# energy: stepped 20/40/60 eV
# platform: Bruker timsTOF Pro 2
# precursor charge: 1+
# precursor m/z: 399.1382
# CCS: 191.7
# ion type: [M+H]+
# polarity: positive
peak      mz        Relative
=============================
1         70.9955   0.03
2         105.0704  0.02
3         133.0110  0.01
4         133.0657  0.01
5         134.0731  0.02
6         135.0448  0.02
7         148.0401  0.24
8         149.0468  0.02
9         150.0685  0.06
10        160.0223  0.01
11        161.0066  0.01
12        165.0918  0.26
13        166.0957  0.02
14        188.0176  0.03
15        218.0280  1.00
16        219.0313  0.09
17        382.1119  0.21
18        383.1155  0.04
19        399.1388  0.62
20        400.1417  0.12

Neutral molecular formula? C21H22N2O4S
SMILES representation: COc1ccc(CCNCc2csc(-c3ccc4c(c3)OCO4)n2)cc1OC
